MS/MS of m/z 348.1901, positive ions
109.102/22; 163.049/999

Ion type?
[M+H]+
Composition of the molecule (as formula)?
C16H24F3N3O2
Neutral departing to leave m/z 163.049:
C10H19NO2
Molecular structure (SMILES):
CC(C)C1OCCCC1C(=O)N(C)Cc1cn(C)nc1C(F)(F)F
Instrument:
Bruker timsTOF Pro 2
Collision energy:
40 eV
Collision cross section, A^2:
173.3
